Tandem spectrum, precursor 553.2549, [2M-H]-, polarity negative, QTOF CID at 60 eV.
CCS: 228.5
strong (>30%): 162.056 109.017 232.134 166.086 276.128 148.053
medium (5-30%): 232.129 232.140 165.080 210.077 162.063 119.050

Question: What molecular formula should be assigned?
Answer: C15H19NO4
Question: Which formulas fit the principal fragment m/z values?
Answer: 232.134 C14H18NO2-, 165.080 C9H11NO2-, 162.056 C9H8NO2-, 148.053 C9H8O2-, 109.017 C5H3NO2-
Question: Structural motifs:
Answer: carboxylic acid, imide
Question: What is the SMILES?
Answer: O=C(O)C(CC(C)C)N1C(=O)C2C3C=CC(C3)C2C1=O
